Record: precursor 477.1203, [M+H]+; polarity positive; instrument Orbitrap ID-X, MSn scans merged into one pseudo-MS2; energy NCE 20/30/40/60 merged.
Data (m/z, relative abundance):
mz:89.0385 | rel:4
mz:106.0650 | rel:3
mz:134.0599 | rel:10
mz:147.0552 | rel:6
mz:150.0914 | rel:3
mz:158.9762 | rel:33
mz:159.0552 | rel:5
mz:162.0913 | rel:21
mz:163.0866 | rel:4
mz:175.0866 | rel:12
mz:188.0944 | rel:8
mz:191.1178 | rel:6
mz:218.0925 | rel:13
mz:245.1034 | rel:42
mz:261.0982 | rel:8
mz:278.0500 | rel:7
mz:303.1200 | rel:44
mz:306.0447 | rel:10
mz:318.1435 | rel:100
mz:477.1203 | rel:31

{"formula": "C21H22Cl2N6O3", "smiles": "CCN(CC)c1ccc(C=NNC(=O)c2nonc2N)c(OCc2ccc(Cl)cc2Cl)c1"}
